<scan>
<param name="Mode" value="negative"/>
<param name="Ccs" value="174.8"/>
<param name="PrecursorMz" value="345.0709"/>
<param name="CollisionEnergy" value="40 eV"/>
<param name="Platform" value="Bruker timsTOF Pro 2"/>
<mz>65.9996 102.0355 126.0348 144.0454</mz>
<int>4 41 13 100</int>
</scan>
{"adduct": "[M-H]-", "formula": "C17H15FN2O3S", "smiles": "Cc1ccc(F)cc1S(=O)(=O)NCc1ncc(-c2ccccc2)o1"}
